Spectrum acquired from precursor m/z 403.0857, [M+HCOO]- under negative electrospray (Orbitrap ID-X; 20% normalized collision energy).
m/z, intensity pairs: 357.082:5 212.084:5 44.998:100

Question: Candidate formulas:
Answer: C17H12F2N4O3 (-0.7 ppm), C12H18N6O3S2 (-1.9 ppm), C17H15ClF4N2 (+4.2 ppm); 65 CHNOPSFCl formulas within 5 ppm
Question: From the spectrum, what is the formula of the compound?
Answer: C17H12F2N4O3
Question: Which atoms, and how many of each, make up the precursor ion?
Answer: C18H13F2N4O5-
Question: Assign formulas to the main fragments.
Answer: 357.082 C17H11F2N4O3-
Question: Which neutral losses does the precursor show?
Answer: CH2O2 (formic acid from the adduct) to 357.082
Question: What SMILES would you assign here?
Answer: CC1COc2c(F)c(F)cc3c(=O)c(C(=O)Nc4ncccn4)cn1c23
